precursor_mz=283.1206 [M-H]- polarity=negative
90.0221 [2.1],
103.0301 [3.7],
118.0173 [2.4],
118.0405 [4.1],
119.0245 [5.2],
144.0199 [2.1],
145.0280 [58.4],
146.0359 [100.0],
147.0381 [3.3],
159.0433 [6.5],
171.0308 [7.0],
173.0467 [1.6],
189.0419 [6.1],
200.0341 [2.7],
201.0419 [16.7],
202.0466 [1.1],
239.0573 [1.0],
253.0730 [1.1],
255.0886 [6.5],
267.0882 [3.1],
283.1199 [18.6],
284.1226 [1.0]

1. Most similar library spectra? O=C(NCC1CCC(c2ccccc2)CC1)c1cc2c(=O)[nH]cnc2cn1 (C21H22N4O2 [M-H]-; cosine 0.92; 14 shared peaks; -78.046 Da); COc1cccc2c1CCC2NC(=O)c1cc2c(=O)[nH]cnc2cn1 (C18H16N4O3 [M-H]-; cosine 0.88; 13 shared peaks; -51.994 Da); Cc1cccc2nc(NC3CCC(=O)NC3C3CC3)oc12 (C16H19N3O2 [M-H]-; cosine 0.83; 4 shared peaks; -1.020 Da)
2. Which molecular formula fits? C15H16N4O2
3. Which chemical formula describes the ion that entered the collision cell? C15H15N4O2-
4. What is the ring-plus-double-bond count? 10
5. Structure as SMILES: O=C(NCC1(C2CC2)CC1)c1cc2c(=O)[nH]cnc2cn1
6. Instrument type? Bruker timsTOF Pro 2
7. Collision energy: 40 eV
8. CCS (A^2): 172.9
